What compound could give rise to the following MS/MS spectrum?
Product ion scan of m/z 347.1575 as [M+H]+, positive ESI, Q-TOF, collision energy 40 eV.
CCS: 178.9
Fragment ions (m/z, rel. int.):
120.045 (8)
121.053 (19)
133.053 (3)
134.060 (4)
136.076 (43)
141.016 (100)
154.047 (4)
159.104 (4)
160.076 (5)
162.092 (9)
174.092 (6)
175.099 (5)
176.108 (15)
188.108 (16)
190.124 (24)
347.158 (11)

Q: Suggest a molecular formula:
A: C19H20F2N2O2
Q: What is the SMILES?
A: COc1ccccc1N1CCC(CNC(=O)c2ccc(F)cc2F)C1
